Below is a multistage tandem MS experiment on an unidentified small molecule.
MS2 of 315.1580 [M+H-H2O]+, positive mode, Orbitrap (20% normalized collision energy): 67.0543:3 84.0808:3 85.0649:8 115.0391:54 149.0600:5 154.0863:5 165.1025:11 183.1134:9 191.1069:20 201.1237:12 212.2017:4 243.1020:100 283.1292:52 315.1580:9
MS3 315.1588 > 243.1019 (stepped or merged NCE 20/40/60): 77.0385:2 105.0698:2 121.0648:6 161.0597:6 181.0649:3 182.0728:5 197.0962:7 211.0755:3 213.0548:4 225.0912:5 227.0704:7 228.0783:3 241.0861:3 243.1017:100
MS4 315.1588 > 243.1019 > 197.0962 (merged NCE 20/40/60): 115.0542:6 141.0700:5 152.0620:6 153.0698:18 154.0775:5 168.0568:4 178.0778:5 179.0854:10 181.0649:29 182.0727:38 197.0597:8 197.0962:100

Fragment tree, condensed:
C19H23O4+ -(C4H8O)-> C15H15O3+ -(CH2O2)-> C14H13O+
1. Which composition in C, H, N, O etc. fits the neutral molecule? C19H24O5
2. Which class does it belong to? Benzenoids > Benzene and substituted derivatives > Diphenylethers
3. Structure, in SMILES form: c1(C)cc(O)cc(Oc2cc(C)c(CC(O)C(C)(C)O)c(O)c2)c1
